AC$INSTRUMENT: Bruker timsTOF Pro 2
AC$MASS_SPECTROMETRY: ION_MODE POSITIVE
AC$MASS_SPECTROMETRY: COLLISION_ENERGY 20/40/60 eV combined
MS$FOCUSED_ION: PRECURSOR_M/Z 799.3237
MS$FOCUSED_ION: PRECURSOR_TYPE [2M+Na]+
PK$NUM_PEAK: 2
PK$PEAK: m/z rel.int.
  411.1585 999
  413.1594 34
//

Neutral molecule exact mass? 388.1681. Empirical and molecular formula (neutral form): C18H24N6O2S. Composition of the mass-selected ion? C36H48N12NaO4S2+.
